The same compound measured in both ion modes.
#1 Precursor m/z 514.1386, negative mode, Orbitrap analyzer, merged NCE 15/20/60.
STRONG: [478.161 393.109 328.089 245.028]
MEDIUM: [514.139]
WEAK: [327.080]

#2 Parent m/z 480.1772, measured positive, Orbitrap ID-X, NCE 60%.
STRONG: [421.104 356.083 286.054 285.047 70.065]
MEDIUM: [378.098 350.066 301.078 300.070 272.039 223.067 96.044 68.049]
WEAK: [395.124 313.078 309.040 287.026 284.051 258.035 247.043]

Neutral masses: 479.1692 from 514.1386 as [M+Cl]-, 479.1699 from 480.1772 as [M+H]+.
{"formula": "C23H25ClF3N5O", "fragments": "from the [M+Cl]- precursor, 478.161 C23H24ClF3N5O-, 393.109 C19H17ClF3N4-", "name": "NVS-PAK1-1", "smiles": "C1CC(N=C2Nc3cc(F)ccc3N(CC(F)F)c3ccc(Cl)cc32)CN1C(=O)NC(C)C"}
